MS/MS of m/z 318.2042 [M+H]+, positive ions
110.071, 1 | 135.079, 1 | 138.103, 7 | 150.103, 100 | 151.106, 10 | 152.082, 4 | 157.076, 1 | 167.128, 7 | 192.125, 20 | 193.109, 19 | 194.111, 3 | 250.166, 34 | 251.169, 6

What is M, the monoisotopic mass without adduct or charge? 317.1964
Molecular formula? C15H23N7O
Which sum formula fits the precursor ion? C15H24N7O+
Write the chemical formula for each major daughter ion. 250.166 C12H20N5O+, 192.125 C9H14N5+, 150.103 C8H12N3+
What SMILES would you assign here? C(=O)(NC(C)Cn1ccnc1)N1CCCC(c2nncn2C)C1
MS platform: Bruker timsTOF Pro 2
CE: 40 eV
CCS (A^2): 168.1
